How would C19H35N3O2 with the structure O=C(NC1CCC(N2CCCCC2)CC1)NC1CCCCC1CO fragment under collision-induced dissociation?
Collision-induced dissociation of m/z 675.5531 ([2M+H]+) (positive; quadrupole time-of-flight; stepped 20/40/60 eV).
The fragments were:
98.0960 / 0.03
130.1229 / 0.11
209.1681 / 0.04
253.1915 / 0.29
338.2816 / 1.00
